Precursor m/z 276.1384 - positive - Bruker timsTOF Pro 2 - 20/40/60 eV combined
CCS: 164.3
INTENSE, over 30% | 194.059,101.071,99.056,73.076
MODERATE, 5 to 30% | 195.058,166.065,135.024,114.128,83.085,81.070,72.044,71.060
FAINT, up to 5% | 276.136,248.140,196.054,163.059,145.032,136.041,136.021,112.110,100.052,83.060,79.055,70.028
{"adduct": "[M+H]+", "precursor_ion": "C11H22N3O3S+", "formula": "C11H21N3O3S", "rdbe": "3", "groups": "lactam, sulfonamide, piperazine", "smiles": "O=S(=O)(N1CCNC(=O)C1)N(C)C1CCCCC1", "name": "N-cyclohexyl-N-methyl-3-oxopiperazine-1-sulfonamide"}
